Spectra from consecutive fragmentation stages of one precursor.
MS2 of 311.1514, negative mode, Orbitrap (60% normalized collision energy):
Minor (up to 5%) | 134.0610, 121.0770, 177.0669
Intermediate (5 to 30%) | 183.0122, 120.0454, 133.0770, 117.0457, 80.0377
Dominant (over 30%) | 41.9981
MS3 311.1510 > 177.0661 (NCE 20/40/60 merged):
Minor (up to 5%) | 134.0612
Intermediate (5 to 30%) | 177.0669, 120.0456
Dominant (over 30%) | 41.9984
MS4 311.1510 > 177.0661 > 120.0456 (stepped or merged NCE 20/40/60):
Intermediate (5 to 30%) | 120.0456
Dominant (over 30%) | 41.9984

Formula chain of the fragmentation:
C17H19N4O2- -(C8H10N2)-> C9H9N2O2- -(C2H3NO)-> C7H6NO-
Give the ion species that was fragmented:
[M-H]-
Formula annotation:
C17H20N4O2
Resolved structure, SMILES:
CNC(=O)c1cccc(C(=O)N2CCCCC2c2ccn[nH]2)c1
